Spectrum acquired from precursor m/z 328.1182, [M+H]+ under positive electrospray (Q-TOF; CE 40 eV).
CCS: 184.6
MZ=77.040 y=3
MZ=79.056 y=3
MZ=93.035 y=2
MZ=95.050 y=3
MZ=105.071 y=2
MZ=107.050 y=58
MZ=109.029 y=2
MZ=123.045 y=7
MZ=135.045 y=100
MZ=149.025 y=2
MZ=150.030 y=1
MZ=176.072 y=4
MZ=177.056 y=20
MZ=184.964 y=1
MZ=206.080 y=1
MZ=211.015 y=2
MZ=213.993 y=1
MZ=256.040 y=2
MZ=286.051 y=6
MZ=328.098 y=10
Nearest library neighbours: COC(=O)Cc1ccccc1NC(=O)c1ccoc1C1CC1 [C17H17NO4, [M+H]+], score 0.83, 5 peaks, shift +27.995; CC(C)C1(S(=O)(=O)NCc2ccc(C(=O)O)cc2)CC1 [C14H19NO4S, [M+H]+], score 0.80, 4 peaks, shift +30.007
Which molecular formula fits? C18H17NO5
What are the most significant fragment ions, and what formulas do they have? 177.056 C10H9O3+, 135.045 C8H7O2+, 107.050 C7H7O+
Which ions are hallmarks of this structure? 77.040 = phenyl
Assigned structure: O=C(O)c1ccc(CNC(=O)c2ccc3c(c2)OCCCO3)cc1
